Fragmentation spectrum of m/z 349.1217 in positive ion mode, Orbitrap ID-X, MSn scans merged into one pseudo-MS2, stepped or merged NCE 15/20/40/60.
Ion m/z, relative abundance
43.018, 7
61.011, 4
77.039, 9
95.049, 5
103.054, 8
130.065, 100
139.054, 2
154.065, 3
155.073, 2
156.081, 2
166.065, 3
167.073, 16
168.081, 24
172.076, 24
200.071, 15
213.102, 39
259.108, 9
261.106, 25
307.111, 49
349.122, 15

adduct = [M+H]+
neutral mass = 348.1144
candidate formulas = C17H20N2O4S (+0.1 ppm), C12H23F3N2O2S2 (-2.5 ppm), C18H13FN6O (+2.7 ppm), C14H21FN2O5S (-3.2 ppm), C9H20Cl2F2N8 (-3.4 ppm); 48 CHNOPSFCl formulas within 5 ppm
formula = C17H20N2O4S
fragments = 307.111 C15H19N2O3S+; 213.102 C13H13N2O+; 130.065 C9H8N+
class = Carboxylic acids and derivatives / Amino acids, peptides, and analogues
smiles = CSCCC(NC(=O)Cn1cc(C(C)=O)c2ccccc21)C(=O)O
name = EiM08-11071
